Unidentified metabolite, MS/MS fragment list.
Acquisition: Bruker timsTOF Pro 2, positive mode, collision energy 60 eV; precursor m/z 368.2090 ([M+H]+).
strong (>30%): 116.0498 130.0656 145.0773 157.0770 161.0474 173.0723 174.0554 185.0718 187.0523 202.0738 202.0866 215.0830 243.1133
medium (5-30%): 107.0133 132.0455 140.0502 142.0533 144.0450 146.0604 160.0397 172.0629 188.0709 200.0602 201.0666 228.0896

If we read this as [M+H]+, the neutral should be 368.2090 - 1.0073 = 367.2017 Da.
Filtering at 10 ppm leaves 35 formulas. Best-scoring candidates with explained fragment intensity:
C17H26FN5O3 -0.7 ppm, 78%
C18H30N3O3P -2.1 ppm, 76%
C11H27FN9O2P +2.1 ppm, 71%
C20H25N5O2 +2.4 ppm, 100%
C15H26ClN9 +4.8 ppm, 88%
Formula C20H25N5O2 matches the most product ion signal (+2.4 ppm, 11 rings plus double bonds).
Top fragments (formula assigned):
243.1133 C14H15N2O2+, loss of C6H11N3
215.0830 C12H11N2O2+, loss of C8H15N3
201.0666 C11H9N2O2+, loss of C9H17N3
185.0718 C11H9N2O+, loss of C9H17N3O
173.0723 C10H9N2O+, loss of C10H17N3O
157.0770 C10H9N2+, loss of C10H17N3O2
145.0773 C9H9N2+, loss of C11H17N3O2
The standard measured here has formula C20H25N5O2 and structure Cc1cnn(CCNCc2cn(C)nc2-c2ccc3c(c2)OCCCO3)c1.
